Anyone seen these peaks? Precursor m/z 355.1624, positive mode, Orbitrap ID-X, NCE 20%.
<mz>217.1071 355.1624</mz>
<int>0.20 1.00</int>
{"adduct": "[M+Na]+", "formula": "C18H24N2O4", "fragments": "217.1071 C11H16NNaO2+", "smiles": "Cc1c(OCC(=O)NCc2ccco2)c(=O)ccn1CCC(C)C"}
